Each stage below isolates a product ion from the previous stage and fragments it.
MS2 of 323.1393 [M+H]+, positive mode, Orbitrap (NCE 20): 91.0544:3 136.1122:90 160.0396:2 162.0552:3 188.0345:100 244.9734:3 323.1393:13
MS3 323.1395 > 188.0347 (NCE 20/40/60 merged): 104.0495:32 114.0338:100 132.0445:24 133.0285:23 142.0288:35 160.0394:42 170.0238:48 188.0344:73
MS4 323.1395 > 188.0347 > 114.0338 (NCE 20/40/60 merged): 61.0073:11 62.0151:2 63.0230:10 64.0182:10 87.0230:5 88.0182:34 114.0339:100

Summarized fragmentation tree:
C19H19N2O3+ -(C9H13N)-> C10H6NO3+ -(C2H2O3)-> C8H4N+
{"formula": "C19H18N2O3", "class": "Cinnamic acids and derivatives / Hydroxycinnamic acids and derivatives", "smiles": "N#CC(=Cc1ccc(O)c(O)c1)C(=O)NCCCc1ccccc1", "name": "TYRPHOSTIN AG 555"}
